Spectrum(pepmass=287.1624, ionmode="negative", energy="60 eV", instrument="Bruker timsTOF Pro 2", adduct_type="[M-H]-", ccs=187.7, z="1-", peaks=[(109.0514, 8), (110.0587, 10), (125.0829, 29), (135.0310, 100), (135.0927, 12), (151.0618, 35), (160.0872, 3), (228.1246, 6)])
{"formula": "C14H20N6O", "groups": "amide, pyrazole", "smiles": "n1[nH]c2c(c1C(=O)Nc1nnc(C(C)C)[nH]1)CCCCC2"}
